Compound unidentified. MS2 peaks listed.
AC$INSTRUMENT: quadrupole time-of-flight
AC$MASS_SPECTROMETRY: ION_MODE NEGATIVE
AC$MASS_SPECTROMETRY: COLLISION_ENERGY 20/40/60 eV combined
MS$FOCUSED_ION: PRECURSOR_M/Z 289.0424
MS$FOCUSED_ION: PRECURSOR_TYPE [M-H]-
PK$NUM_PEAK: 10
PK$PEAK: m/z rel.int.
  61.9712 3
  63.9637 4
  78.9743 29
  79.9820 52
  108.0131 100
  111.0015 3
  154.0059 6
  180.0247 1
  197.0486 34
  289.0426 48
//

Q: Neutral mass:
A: 290.0492
Q: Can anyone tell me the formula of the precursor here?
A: C11H14ClN2O3S-
Q: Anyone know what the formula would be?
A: C11H15ClN2O3S
Q: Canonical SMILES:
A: C(CNC(=O)c1ccc(Cl)cc1)NS(=O)(=O)CC
